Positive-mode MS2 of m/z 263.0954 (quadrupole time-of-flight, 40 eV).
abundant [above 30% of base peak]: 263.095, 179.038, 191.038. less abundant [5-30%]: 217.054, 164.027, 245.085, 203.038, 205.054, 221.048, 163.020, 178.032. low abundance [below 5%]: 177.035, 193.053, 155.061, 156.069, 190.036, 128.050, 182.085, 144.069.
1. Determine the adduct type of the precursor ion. [M+H]+
2. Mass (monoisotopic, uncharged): 262.0873
3. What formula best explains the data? C14H15ClN2O
4. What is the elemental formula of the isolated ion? C14H16ClN2O+
5. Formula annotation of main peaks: 245.085 C14H14ClN2+, 217.054 C12H10ClN2+, 191.038 C10H8ClN2+, 179.038 C9H8ClN2+, 164.027 C9H7ClN+
6. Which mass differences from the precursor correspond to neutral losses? H2O (water) to 245.085
7. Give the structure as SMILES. OC1CCCN(c2ccnc3c(Cl)cccc23)C1
